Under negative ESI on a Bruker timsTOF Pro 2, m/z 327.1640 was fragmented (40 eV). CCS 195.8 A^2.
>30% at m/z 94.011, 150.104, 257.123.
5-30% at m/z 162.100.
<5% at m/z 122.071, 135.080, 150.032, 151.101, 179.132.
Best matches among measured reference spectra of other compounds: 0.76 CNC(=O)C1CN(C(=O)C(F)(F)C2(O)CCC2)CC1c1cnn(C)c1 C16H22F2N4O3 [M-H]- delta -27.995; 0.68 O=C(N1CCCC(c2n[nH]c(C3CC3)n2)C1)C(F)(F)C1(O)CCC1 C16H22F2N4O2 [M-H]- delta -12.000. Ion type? [M-H]-. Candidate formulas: C15H22F2N4O2 (+0.6 ppm), C10H28N6O2S2 (-0.7 ppm), C16H26FN2O2P (-1.0 ppm), C18H24N4S (-2.7 ppm); 38 CHNOPSFCl formulas within 10 ppm. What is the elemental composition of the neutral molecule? C15H22F2N4O2. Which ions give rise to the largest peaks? 257.123 C11H15F2N4O-, 150.104 C8H12N3-, 94.011 C2H2F2NO-. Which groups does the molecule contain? amide, alcohol, piperidine. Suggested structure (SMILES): CCc1nc(C2CCN(C(=O)C(F)(F)C3(O)CCC3)CC2)n[nH]1.
